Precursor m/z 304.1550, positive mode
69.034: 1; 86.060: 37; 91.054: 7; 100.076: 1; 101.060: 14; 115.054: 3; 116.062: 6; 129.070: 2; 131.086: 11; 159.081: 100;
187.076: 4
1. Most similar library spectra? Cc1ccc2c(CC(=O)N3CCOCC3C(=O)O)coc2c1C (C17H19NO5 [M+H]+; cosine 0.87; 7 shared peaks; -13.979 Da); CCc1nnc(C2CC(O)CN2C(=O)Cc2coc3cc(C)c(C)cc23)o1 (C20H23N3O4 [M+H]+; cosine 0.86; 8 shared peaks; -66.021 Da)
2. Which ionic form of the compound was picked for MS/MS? [M+H]+
3. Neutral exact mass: 303.1471
4. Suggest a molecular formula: C17H21NO4
5. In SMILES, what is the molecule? c1(C)c(C)ccc2c(CC(=O)NCCCC(=O)OC)coc12
6. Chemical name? methyl 4-[2-(6,7-dimethyl-1-benzofuran-3-yl)acetamido]butanoate
7. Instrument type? Bruker timsTOF Pro 2
8. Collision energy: 40 eV
9. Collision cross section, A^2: 174.2
